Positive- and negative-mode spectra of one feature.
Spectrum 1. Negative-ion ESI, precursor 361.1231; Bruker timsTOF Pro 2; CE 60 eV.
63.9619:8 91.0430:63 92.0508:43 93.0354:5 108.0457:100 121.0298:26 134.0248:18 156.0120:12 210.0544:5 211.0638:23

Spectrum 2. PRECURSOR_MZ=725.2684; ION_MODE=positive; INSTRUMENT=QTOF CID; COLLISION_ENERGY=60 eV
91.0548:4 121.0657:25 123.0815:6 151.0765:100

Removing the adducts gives 362.1304 from 361.1231 as [M-H]-, 362.1306 from 725.2684 as [2M+H]+.
What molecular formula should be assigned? C18H22N2O4S
Formula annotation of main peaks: from the [M-H]- precursor, 156.0120 C6H6NO2S-; 121.0298 C7H5O2-; 92.0508 C6H6N-; 91.0430 C6H5N-; 63.9619 O2S-
Resolved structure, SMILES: COc1ccc(OC)c(CNc2cccc(S(=O)(=O)NC3CC3)c2)c1
Compound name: N-cyclopropyl-3-{[(2,5-dimethoxyphenyl)methyl]amino}benzene-1-sulfonamide
